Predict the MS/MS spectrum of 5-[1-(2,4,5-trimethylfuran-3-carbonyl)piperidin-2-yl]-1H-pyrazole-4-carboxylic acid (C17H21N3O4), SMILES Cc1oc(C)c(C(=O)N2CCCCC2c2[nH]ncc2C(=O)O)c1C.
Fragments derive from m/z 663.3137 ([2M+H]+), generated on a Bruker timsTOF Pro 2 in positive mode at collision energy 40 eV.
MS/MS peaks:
137.060,"65"(C8H9O2+) 178.096,"7"(C9H12N3O+) 196.109,"15"(C9H14N3O2+) 222.087,"4"(C10H12N3O3+) 222.093,"3" 332.161,"100"(C17H22N3O4+)
